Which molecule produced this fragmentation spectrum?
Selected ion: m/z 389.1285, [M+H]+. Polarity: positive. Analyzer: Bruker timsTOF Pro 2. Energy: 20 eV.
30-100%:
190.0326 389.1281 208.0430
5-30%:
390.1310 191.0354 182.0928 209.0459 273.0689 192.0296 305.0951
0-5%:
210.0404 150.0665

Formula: C18H20N4O4S
Smiles: C1(OC)CC(c2nc(C)no2)N(S(=O)(=O)c2cccc3cc(C)cnc23)C1
